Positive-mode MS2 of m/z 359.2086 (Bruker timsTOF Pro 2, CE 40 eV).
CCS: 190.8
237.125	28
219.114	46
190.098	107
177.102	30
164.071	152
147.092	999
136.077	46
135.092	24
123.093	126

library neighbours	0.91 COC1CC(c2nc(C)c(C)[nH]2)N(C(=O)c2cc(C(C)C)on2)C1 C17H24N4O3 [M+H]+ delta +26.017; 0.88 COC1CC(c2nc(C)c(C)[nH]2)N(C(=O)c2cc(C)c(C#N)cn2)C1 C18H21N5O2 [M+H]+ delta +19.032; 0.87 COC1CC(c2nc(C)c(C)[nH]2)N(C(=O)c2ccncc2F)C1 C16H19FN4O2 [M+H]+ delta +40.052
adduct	[M+H]+
neutral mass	358.2005
formula	C19H26N4O3
groups	amide, methoxy, pyrrolidine, imidazole
smiles	COC1CC(c2nc(C)c(C)[nH]2)N(C(=O)c2noc3c2CCCCC3)C1
